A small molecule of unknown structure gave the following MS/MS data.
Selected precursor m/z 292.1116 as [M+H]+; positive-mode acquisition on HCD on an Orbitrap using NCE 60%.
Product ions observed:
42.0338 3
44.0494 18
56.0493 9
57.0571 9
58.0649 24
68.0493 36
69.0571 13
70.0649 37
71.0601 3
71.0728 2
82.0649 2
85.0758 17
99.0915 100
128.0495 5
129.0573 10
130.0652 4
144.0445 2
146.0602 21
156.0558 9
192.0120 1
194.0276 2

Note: [M+H]+ assumed; M = 292.1116 - 1.0073 = 291.1043 Da.
Formula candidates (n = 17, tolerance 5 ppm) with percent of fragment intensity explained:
C12H11F2N7 -0.3 ppm, 92%
C14H17N3O2S +0.6 ppm, 100%
C9H18ClN7S +3.5 ppm, 83%
C9H12F3N7O -4.2 ppm, 94%
C11H15F2N3O4 +4.3 ppm, 83%
Since C14H17N3O2S explains more fragment intensity than any rival, it was chosen (+0.6 ppm, RDBE 8).
Subformula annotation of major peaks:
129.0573 C9H7N+, loss of C5H11N2O2S
99.0915 C5H11N2+, loss of C9H7NO2S
85.0758 C4H9N2+, loss of C10H9NO2S
70.0649 C4H8N+, loss of C10H10N2O2S
69.0571 C4H7N+, loss of C10H11N2O2S
68.0493 C4H6N+, loss of C10H12N2O2S
58.0649 C3H8N+, loss of C11H10N2O2S
56.0493 C3H6N+, loss of C11H12N2O2S
44.0494 C2H6N+, loss of C12H12N2O2S
Substructures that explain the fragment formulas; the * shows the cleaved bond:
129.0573 *c1cccc2cnccc12
99.0915 *N1CCCNCC1
Ontology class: Isoquinolines and derivatives
The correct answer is Fasudil, C14H17N3O2S, SMILES O=S(=O)(c1cccc2cnccc12)N1CCCNCC1.
